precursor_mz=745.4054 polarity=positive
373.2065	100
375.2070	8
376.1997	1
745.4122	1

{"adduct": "[2M+H]+", "neutral_mass": "372.1984", "formula": "C20H28N4OS", "instrument": "Bruker timsTOF Pro 2", "collision_energy": "20 eV", "ccs": "272.1"}
